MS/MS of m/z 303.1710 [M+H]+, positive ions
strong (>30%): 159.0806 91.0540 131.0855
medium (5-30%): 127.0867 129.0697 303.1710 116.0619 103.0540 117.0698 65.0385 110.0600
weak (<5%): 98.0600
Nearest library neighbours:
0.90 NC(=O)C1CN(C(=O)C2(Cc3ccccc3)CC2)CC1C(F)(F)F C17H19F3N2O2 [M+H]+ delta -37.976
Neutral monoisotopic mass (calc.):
302.1630
What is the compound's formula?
C17H22N2O3
MS2 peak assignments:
159.0806 C11H11O+; 131.0855 C10H11+; 129.0697 C10H9+; 127.0867 C6H11N2O+; 91.0540 C7H7+
Class-specific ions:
91.0540 = benzyl/tropylium
Which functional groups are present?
amide; alcohol; benzene ring; piperidine
Deduced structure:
NC(=O)C1(O)CCN(C(=O)C2(Cc3ccccc3)CC2)CC1
Instrument:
Orbitrap ID-X, MSn scans merged into one pseudo-MS2
Which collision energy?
merged NCE 20/30/40/60
